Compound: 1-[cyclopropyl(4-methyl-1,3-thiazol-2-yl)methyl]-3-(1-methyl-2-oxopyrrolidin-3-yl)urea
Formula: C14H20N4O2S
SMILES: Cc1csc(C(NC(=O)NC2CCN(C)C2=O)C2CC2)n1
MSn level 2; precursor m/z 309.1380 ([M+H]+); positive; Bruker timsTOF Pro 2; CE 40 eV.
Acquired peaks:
strong (>30%): 137.0299 [C7H7NS+] 150.0378 [C8H8NS+] 152.0536 [C8H10NS+]
medium (5-30%): 112.0221 [C5H6NS+] 115.0869 [C5H11N2O+]
weak (<5%): 111.0267 118.0653 119.0734 154.0494
